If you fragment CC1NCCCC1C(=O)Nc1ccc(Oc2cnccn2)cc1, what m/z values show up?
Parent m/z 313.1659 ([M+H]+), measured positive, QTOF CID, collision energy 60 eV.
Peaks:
70.0653 : 122 C4H8N+, 77.0389 : 81 C6H5+, 79.0292 : 75 C4H3N2+, 82.0653 : 54 C5H8N+, 93.0576 : 225 C6H7N+, 98.0967 : 335 C6H12N+, 104.0497 : 290 C7H6N+, 131.0610 : 999, 141.0453 : 79 C9H5N2+, 157.0642 : 92 C11H9O+, 158.0722 : 401 C9H8N3+, 186.0670 : 76 C10H8N3O+
Collision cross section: 185.9
